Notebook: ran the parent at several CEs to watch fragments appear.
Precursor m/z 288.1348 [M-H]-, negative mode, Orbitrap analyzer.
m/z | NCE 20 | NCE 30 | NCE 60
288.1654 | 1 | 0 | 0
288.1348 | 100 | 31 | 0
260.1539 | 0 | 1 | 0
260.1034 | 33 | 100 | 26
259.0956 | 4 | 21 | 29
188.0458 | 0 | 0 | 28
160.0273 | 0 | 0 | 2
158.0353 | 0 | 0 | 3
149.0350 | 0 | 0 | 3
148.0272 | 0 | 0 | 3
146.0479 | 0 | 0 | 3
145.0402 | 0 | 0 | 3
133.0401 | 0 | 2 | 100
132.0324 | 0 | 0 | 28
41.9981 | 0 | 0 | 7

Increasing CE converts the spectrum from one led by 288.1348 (C15H18N3O3-) to one led by 133.0401 (C7H5N2O-).
1. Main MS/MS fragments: 260.1034 C13H14N3O3-; 259.0956 C13H13N3O3-; 188.0458 C9H6N3O2-; 133.0401 C7H5N2O-; 132.0324 C7H4N2O-
2. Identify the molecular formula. C15H19N3O3
3. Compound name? 2-ethoxy-N-[(oxolan-2-yl)methyl]-1H-1,3-benzodiazole-5-carboxamide
4. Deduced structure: CCOc1nc2ccc(C(=O)NCC3CCCO3)cc2[nH]1
